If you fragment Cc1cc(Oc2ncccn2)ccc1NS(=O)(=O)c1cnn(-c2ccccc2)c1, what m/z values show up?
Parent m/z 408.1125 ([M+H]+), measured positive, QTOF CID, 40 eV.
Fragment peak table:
5-30%:
93.0578 [C6H7N+] 144.0688 [C9H8N2+] 157.0767 [C10H9N2+] 172.0876 [C10H10N3+]
above 30% of base peak:
200.0826 [C11H10N3O+]
Collision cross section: 187.3
